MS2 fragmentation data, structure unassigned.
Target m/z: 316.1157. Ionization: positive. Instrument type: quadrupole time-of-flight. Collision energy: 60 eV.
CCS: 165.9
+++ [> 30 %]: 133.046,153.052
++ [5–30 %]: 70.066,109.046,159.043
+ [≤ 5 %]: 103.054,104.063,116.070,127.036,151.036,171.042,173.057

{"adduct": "[M+H]+", "formula": "C15H16F3NO3", "smiles": "O=C(O)C1CCCN1C(=O)CCc1ccc(C(F)(F)F)cc1", "name": "(2R)-1-{3-[4-(trifluoromethyl)phenyl]propanoyl}pyrrolidine-2-carboxylic acid"}
